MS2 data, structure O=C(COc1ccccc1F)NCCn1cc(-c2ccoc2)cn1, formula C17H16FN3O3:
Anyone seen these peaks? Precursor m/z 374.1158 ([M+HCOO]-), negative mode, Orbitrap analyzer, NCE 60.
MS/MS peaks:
44.9976 999
92.0498 34
111.0245 98
132.0323 29
133.0400 523
